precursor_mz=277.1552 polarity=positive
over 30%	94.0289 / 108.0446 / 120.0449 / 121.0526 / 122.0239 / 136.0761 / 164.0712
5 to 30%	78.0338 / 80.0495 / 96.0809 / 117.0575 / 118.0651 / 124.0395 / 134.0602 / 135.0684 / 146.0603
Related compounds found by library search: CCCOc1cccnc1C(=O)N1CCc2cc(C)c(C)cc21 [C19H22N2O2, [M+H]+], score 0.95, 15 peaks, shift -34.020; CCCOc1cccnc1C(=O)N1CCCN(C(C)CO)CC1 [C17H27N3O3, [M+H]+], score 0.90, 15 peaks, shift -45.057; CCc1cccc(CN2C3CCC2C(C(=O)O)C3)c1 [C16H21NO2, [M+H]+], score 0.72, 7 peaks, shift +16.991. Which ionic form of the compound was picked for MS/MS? [M+H]+. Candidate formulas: C15H20N2O3 (+1.9 ppm), C12H21FN2O4 (-2.2 ppm), C13H25O4P (-4.1 ppm), C13H17FN6 (-7.1 ppm), C15H23ClF2 (+8.3 ppm); 13 CHNOPSFCl formulas within 10 ppm. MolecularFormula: C15H20N2O3. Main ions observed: 164.0712 C9H10NO2+; 136.0761 C8H10NO+; 135.0684 C8H9NO+; 122.0239 C6H4NO2+; 121.0526 C7H7NO+; 120.0449 C7H6NO+; 108.0446 C6H6NO+; 94.0289 C5H4NO+. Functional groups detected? amide, alcohol, pyridine, pyrrolidine. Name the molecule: 5-(3-propoxypyridine-2-carbonyl)-5-azaspiro[2.4]heptan-7-ol. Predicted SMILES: CCCOc1cccnc1C(=O)N1CC(O)C2(CC2)C1. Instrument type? Bruker timsTOF Pro 2. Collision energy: 40 eV. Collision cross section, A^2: 163.8.
